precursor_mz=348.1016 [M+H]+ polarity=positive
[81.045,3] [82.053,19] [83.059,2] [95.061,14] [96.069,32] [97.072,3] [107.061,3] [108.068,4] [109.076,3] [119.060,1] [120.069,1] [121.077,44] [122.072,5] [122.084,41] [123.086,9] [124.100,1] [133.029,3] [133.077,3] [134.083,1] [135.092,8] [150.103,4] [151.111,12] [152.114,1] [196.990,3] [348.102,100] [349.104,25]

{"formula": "C16H17N3O4S", "fragments": "150.103 C8H12N3+; 135.092 C8H11N2+; 122.084 C7H10N2+; 122.072 C6H8N3+; 121.077 C7H9N2+; 96.069 C5H8N2+; 95.061 C5H7N2+; 82.053 C4H6N2+", "smiles": "O=C1OCc2ccc(S(=O)(=O)NCC3CCc4nccn4C3)cc21", "name": "N-({5H,6H,7H,8H-imidazo[1,2-a]pyridin-6-yl}methyl)-3-oxo-1,3-dihydro-2-benzofuran-5-sulfonamide", "instrument": "Bruker timsTOF Pro 2", "collision_energy": "40 eV", "ccs": "171.1"}
